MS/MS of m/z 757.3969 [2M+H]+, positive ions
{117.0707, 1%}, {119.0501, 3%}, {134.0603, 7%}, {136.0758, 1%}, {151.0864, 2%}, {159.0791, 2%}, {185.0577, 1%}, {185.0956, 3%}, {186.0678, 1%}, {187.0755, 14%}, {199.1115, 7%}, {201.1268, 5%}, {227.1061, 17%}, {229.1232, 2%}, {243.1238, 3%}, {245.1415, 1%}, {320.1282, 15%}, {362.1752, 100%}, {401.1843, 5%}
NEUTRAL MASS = 378.1943
FORMULA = C23H26N2O3
SMILES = CC(C)c1ccc2c(c1)C1(CCO2)CC1C(=O)NCc1cccc(C(N)=O)c1
INSTRUMENT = Bruker timsTOF Pro 2
COLLISION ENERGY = 60 eV
CCS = 267.5
